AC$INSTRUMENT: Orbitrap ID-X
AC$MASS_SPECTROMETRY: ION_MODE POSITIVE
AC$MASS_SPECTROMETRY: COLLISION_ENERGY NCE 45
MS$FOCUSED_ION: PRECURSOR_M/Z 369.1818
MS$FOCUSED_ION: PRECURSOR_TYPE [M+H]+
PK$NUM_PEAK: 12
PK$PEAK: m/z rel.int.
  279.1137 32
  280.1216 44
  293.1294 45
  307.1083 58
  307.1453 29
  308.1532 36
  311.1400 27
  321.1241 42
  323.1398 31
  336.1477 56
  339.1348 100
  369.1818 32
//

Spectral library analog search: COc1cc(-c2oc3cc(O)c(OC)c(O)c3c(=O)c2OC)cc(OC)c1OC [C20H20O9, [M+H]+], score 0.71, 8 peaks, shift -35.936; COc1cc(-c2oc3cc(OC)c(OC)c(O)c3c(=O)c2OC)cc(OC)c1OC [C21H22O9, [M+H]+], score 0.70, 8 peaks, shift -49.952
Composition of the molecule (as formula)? C21H24N2O4
Q: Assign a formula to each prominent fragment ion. 339.1348 C19H19N2O4+; 336.1477 C20H20N2O3+; 307.1083 C18H15N2O3+
Rings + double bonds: 11
Annotated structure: c1cc(-c2cn(C)nc2-c2cc(OC)c(OC)c(OC)c2)ccc1OCC
Name: Tubulin inhibitor 1
